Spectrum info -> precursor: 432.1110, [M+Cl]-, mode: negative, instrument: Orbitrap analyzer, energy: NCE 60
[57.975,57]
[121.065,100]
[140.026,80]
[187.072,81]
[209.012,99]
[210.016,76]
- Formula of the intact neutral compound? C19H20ClN7O
- Can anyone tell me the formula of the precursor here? C19H20Cl2N7O-
- 2D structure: Cc1ccc(NC(=O)C2CCCN(c3ccc(-n4cncn4)nn3)C2)c(Cl)c1
